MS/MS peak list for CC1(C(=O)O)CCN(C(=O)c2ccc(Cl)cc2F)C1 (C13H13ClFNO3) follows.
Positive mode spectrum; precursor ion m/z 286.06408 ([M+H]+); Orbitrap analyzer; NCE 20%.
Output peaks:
SMALL (0-5%): [112.07564]
MEDIUM (5-30%): [84.08071]
LARGE (30-100%): [156.98506 240.05850 286.06395]
